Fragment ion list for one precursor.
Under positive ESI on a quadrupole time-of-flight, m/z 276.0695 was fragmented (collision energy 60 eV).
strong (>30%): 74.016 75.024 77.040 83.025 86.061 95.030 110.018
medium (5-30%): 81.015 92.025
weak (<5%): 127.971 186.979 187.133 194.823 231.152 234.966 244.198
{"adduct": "[M+H]+", "formula": "C11H14FNO4S", "groups": "methoxy; sulfonamide; benzene ring; morpholine; aryl fluoride", "name": "4-(4-fluoro-3-methoxybenzenesulfonyl)morpholine", "smiles": "COc1cc(S(=O)(=O)N2CCOCC2)ccc1F"}
